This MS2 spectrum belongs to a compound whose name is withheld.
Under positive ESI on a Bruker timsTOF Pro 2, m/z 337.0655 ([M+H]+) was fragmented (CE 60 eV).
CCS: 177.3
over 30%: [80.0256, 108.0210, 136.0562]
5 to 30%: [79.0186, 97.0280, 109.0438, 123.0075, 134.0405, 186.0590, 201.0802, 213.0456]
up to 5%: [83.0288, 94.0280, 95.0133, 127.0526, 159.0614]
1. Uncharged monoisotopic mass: 336.0580
2. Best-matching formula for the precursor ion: C15H14FN2O4S+
3. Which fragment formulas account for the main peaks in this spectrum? 213.0456 C12H6FN2O+; 80.0256 C5H4O+
4. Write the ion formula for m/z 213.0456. C12H6FN2O+
5. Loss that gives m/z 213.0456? C3H8O3S
6. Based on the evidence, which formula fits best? C15H13FN2O4S
7. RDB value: 10
8. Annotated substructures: benzene ring, furan, aryl fluoride
9. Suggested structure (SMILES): Cc1ccc(-c2noc(-c3ccc(CS(C)(=O)=O)o3)n2)cc1F
